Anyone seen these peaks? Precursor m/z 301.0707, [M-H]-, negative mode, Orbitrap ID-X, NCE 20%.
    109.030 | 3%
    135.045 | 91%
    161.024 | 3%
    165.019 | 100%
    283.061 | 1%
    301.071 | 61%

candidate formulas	C9H17ClF2N4OS (0.0 ppm), C15H9F3N4 (+0.2 ppm), C8H17F2N4O2PS (+0.6 ppm), C16H14O6 (-3.5 ppm), C12H16ClFN4S (+3.8 ppm); 27 CHNOPSFCl formulas within 5 ppm
formula	C16H14O6
class	Phenylpropanoids and polyketides > Flavonoids > O-methylated flavonoids
np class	Shikimates and Phenylpropanoids > Flavonoids > Flavanones
smiles	COc1cc(O)c2c(c1)OC(c1cc(O)cc(O)c1)CC2=O
name	Blumeatin
reported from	Vitex agnus-castus, Dodonaea viscosa
